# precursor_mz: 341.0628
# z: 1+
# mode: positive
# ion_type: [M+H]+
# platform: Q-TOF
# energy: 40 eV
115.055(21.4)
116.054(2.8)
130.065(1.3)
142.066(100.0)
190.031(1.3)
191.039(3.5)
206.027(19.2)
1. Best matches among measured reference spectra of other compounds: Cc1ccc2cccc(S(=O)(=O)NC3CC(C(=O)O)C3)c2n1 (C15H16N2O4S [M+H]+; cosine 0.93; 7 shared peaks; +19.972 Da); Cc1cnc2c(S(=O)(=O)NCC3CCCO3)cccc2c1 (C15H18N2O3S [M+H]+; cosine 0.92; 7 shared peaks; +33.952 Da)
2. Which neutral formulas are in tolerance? C14H16N2O4S2 (+1.1 ppm), C10H12F3N4O4P (+2.1 ppm), C11H17FN2O5S2 (-2.3 ppm), C14H11ClF2N4O2 (+4.9 ppm); 120 CHNOPSFCl formulas within 10 ppm
3. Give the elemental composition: C14H16N2O4S2
4. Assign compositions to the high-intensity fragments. 206.027 C10H8NO2S+; 142.066 C10H8N+
5. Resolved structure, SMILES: Cc1cnc2c(S(=O)(=O)NC3CCS(=O)(=O)C3)cccc2c1
